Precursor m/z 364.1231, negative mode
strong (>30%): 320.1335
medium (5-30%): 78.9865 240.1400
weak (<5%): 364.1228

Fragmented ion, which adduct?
[M-H]-
Anyone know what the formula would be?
C18H23NO5S
Give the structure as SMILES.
CS(=O)(=O)Cc1ccccc1CNC(=O)C1(C(=O)O)CC2(CCC2)C1
Which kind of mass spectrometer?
Bruker timsTOF Pro 2
CE:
20 eV
CCS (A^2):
187.4
